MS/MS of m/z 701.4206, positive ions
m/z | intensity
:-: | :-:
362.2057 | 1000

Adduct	[2M+Na]+
Neutral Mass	339.2158
Formula	C17H29N3O4
Fragments	362.2057 C17H29N3NaO4+
Instrument	Bruker timsTOF Pro 2
Collision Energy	40 eV
Ccs	254.1
